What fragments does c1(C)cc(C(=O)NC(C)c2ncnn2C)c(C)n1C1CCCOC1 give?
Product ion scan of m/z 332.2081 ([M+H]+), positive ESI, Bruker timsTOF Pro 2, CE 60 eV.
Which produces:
mz,intensity,formula
67.0547,37,C5H7+
85.0648,67,C5H9O+
94.0653,90,C6H8N+
122.0602,999,C7H8NO+
206.1184,117,C12H16NO2+
